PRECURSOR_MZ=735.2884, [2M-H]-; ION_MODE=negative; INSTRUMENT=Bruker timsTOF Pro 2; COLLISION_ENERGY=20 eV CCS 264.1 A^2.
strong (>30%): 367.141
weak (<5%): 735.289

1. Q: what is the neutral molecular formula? C19H20N4O4
2. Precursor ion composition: C38H39N8O8-
